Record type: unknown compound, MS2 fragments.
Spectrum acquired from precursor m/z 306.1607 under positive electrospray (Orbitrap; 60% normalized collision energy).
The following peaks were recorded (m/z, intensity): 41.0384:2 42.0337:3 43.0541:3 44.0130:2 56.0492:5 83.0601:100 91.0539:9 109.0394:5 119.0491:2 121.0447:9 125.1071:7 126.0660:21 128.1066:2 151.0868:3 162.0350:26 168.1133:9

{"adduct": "[M+H]+", "formula": "C16H20FN3O2", "smiles": "CC(C)c1cc(C(=O)NC(CO)c2ccc(F)cc2)n(C)n1"}
